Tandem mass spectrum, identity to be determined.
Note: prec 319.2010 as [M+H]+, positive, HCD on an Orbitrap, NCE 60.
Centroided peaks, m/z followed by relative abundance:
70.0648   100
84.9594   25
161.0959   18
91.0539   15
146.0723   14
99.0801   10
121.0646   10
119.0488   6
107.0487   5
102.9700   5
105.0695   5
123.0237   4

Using [M+H]+, the arithmetic 319.2010 - 1.0073 gives 318.1937 Da for M.
Neutral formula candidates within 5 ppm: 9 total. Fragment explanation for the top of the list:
C12H27N6O2P +1.3 ppm, 73%
C18H26N2O3 -1.9 ppm, 84%
C11H23FN8O2 +2.9 ppm, 73%
C11H26N8OS -4.1 ppm, 67%
Going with C18H26N2O3 here - most fragments fit it, -1.9 ppm off, RDBE 7.
Fragment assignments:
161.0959 C11H13O+, loss of C7H14N2O2
146.0723 C10H10O+, loss of C8H17N2O2
121.0646 C8H9O+, loss of C10H18N2O2
119.0488 C8H7O+, loss of C10H20N2O2
99.0801 C6H11O+, loss of C12H16N2O2
91.0539 C7H7+, loss of C11H20N2O3; benzyl/tropylium
70.0648 C4H8N+, loss of C14H19NO3; pyrrolinium (proline/pyrrolidine immonium)
Best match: COc1ccc(C2CCCN2C(=O)NCC2CCOCC2)cc1 [C18H26N2O3]
